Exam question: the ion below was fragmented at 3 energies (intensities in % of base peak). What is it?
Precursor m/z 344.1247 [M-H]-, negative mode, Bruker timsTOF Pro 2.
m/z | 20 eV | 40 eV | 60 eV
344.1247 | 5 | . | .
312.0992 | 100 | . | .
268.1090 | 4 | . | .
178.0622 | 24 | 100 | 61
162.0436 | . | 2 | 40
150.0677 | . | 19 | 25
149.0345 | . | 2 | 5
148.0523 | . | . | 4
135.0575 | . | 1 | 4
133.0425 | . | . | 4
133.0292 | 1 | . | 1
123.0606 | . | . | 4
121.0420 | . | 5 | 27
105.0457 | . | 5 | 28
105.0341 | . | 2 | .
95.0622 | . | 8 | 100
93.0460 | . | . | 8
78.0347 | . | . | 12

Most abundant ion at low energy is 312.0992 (C16H14N3O4-); at high energy it is 95.0622 (C5H7N2-).
FRAGMENTS	312.0992 C16H14N3O4-, 178.0622 C8H8N3O2-, 162.0436 C8H6N2O2-, 150.0677 C7H8N3O-, 121.0420 C6H5N2O-, 105.0457 C6H5N2-, 95.0622 C5H7N2-, 78.0347 C5H4N-
FORMULA	C17H19N3O5
SMILES	COC(=O)c1[nH]c(C)cc1NC(=O)CNC(=O)Cc1ccc(O)cc1
